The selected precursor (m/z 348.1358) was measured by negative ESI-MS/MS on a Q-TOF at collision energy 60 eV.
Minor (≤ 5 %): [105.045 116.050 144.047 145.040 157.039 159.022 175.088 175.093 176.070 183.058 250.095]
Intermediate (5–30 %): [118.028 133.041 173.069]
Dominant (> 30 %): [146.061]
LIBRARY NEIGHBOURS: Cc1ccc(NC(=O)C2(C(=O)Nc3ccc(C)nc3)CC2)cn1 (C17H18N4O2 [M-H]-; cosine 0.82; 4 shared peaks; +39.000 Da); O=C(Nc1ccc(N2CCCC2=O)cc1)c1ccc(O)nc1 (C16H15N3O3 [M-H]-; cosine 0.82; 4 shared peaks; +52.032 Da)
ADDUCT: [M-H]-
NEUTRAL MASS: 349.1426
FORMULA: C20H19N3O3
PRECURSOR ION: C20H18N3O3-
FRAGMENTS: 146.061 C9H8NO-; 133.041 C7H5N2O-; 118.028 C7H4NO-
SMILES: O=C1CCc2cc(C(=O)Nc3ccc(N4CCCC4=O)cc3)ccc2N1
